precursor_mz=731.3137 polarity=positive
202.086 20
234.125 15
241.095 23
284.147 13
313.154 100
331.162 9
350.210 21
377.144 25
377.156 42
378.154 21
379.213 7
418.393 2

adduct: [2M+Na]+
formula: C17H26N2O4S
smiles: CCc1ccc(C2COCCN2C(=O)NCC2(S(C)=O)CCC2)o1
instrument: Bruker timsTOF Pro 2
collision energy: 60 eV
ccs: 262.0
